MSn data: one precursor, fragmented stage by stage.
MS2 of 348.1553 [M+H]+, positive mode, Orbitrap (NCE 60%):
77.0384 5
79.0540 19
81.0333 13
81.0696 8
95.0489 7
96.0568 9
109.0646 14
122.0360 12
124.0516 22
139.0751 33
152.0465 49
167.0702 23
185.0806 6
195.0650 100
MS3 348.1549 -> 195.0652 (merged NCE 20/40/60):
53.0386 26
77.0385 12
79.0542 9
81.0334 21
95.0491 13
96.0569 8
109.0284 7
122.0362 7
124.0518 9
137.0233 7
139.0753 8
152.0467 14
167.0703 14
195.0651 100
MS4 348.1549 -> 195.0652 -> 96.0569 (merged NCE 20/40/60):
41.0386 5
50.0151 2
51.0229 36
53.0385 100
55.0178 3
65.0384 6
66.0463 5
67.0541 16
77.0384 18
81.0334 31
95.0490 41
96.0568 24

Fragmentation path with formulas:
C17H22N3O5+ -(C7H11N3O)-> C10H11O4+
FORMULA: C17H21N3O5
SMILES: COc1cc(C(=O)NCc2nc(=O)c(C)c(C)[nH]2)cc(OC)c1OC
